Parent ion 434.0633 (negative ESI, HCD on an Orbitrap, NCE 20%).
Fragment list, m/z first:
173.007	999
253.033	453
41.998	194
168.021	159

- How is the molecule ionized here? [M-H]-
- What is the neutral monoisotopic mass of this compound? 435.0707
- Formulas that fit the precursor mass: C21H19ClFNO4S (-0.4 ppm), C16H20Cl2FN5O2S (+1.6 ppm), C12H19ClF5NO8 (-3.1 ppm); 141 CHNOPSFCl formulas within 5 ppm
- Elemental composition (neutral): C21H19ClFNO4S
- How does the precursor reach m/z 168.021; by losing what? C13H11FO3S
- Substructure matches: amide, sulfone, benzene ring, furan, aryl fluoride, aryl chloride
- Write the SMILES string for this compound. Cc1cc(S(=O)(=O)C(CNC(=O)Cc2ccc(Cl)cc2)c2ccco2)ccc1F
- Name: 2-(4-chlorophenyl)-N-[2-(4-fluoro-3-methylbenzenesulfonyl)-2-(furan-2-yl)ethyl]acetamide
